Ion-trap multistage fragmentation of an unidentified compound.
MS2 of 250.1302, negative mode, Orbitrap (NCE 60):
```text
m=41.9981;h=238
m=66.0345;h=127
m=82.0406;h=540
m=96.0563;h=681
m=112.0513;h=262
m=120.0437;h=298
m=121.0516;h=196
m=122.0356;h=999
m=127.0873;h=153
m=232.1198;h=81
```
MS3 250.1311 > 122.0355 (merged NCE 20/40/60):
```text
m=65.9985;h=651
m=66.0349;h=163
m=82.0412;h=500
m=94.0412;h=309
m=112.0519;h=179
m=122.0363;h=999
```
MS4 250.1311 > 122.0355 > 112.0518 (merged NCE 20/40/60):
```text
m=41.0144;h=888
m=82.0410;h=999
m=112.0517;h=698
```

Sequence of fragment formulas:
C11H16N5O2- -(C6H12N2O)-> C5H4N3O-
ADDUCT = [M-H]-
FORMULA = C11H17N5O2
SMILES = Cc1nc(CC(=O)N2CCCCC2C(N)=O)n[nH]1
